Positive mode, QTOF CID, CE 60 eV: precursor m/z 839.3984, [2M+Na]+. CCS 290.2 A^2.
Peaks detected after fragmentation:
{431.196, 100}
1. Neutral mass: 408.2049
2. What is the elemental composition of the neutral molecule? C24H28N2O4
